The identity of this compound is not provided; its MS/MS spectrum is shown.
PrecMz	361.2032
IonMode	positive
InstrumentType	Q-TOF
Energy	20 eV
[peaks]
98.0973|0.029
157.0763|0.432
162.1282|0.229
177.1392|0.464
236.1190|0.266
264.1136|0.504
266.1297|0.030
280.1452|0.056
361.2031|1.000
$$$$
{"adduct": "[M+H]+", "formula": "C22H24N4O", "smiles": "c1ccc(C2CCCCCN2C(=O)c2cnnc(-c3ccccc3)c2)n1C"}
